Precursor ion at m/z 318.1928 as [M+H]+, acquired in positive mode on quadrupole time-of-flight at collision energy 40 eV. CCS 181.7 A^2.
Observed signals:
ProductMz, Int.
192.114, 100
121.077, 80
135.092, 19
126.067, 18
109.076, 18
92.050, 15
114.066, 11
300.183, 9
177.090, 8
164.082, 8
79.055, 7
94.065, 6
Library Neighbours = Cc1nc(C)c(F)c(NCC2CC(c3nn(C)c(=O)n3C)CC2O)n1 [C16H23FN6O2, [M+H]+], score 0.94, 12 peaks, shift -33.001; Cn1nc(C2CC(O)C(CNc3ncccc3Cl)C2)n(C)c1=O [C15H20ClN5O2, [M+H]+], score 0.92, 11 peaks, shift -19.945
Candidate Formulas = C16H23N5O2 (+1.1 ppm), C13H24FN5O3 (-2.5 ppm), C14H28N3O3P (-4.1 ppm), C13H27N5O2S (-9.5 ppm), C16H28FNO2S (+9.6 ppm); 15 CHNOPSFCl formulas within 10 ppm
Formula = C16H23N5O2
Groups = alcohol, pyridine
Smiles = O=c1n(C)nc(C2CC(O)C(CNc3cccc(C)n3)C2)n1C
